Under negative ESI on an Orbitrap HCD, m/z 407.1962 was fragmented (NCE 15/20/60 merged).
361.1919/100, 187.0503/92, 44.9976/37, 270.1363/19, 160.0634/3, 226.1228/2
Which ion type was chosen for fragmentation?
[M+HCOO]-
Which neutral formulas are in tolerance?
C18H27ClN6 (-1.6 ppm), C15H30N4O4S (-2.2 ppm), C11H23F5N8 (+3.9 ppm), C23H26N2O2 (-4.0 ppm); 20 CHNOPSFCl formulas within 5 ppm
Suggest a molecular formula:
C23H26N2O2
Which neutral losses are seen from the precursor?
CH2O2 (formic acid from the adduct) to 361.1919
Report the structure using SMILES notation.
O=C(Nc1ccc2c(c1)CCC(=O)N2Cc1ccccc1)C1CCCCC1
